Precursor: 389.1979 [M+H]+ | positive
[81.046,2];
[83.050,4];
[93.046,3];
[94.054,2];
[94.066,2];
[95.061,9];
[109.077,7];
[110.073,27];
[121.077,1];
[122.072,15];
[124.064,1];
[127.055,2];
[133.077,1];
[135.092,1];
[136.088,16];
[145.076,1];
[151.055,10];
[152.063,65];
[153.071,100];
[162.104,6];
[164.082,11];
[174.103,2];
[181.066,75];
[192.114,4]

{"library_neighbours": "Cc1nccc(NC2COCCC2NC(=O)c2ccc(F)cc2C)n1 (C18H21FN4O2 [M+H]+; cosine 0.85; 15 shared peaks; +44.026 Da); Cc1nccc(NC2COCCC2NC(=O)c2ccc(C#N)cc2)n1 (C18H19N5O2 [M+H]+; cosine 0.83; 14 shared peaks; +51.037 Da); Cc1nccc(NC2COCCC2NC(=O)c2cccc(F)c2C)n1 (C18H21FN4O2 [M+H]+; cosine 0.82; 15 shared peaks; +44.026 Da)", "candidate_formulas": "C23H24N4O2 (+1.8 ppm), C14H30ClFN4O5 (+4.5 ppm), C17H35Cl2FN2S (+6.2 ppm), C12H24N10O5 (-6.4 ppm); 88 CHNOPSFCl formulas within 10 ppm", "formula": "C23H24N4O2", "fragments": "181.066 C13H9O+, 153.071 C12H9+, 152.063 C12H8+", "groups": "amide; benzene ring; pyrimidine", "smiles": "c1(C)nccc(NC2COCCC2NC(=O)c2ccc(-c3ccccc3)cc2)n1", "instrument": "Bruker timsTOF Pro 2", "collision_energy": "60 eV", "ccs": "208.3"}
